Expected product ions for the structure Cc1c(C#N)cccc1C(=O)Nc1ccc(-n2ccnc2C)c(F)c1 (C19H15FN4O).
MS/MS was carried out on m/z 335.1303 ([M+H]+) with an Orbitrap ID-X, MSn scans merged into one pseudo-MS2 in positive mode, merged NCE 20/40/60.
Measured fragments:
335.130[0.85], 193.077[0.26], 192.093[0.09], 191.085[0.93], 164.074[0.12], 163.067[0.08], 152.051[0.26], 149.051[0.09], 144.044[0.94], 129.045[0.06], 124.056[0.06], 116.049[0.74], 90.034[0.07], 89.038[1.00], 81.045[0.32], 63.023[0.30]
